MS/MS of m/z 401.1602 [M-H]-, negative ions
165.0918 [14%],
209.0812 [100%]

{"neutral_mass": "402.1679", "formula": "C22H26O7", "fragments": "209.0812 C11H13O4-, 165.0918 C10H13O2-", "class": "Phenylpropanoids and polyketides / Depsides and depsidones", "smiles": "COc1c(C)c(O)c(C)c(C)c1C(=O)Oc1c(C)c(C)c(C(=O)O)c(OC)c1C", "name": "4-(4-hydroxy-2-methoxy-3,5,6-trimethylbenzoyl)oxy-2-methoxy-3,5,6-trimethylbenzoic acid", "instrument": "Orbitrap ID-X", "collision_energy": "NCE 20%"}
